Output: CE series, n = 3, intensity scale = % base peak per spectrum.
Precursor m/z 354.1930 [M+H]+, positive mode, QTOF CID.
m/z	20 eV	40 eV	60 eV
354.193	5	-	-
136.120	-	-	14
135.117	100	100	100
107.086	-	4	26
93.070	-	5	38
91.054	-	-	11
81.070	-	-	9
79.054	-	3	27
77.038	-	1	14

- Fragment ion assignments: 135.117 C10H15+, 107.086 C8H11+, 93.070 C7H9+, 79.054 C6H7+, 77.038 C6H5+
- Neutral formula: C19H23N5O2
- Deduced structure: O=C(Cn1nnn(-c2ccccc2)c1=O)NC12CC3CC(CC(C3)C1)C2
- So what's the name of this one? N-(adamantan-1-yl)-2-(5-oxo-4-phenyl-4,5-dihydro-1H-1,2,3,4-tetrazol-1-yl)acetamide
